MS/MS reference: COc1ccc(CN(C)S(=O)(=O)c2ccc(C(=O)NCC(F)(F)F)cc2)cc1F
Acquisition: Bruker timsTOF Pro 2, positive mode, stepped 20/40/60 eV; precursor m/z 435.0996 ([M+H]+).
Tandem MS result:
75.0224 6
77.0383 7
103.0179 44
105.0336 17
139.0557 100
174.0530 13
202.0479 55
266.0101 25
309.0519 60
336.0708 75
338.0710 8
435.1012 26
Ion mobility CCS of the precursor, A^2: 185.1
